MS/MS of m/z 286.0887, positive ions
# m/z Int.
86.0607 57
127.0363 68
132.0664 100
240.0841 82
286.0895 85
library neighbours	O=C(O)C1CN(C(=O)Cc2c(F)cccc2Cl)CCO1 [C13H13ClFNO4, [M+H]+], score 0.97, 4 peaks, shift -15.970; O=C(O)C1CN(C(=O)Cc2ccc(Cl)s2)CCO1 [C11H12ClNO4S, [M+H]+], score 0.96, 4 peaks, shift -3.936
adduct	[M+H]+
neutral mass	285.0813
formula	C13H13F2NO4
fragments	240.0841 C12H12F2NO2+, 132.0664 C5H10NO3+, 127.0363 C7H5F2+, 86.0607 C4H8NO+
smiles	O=C(O)C1CN(C(=O)Cc2c(F)cccc2F)CCO1
instrument	Bruker timsTOF Pro 2
collision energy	20 eV
ccs	154.8
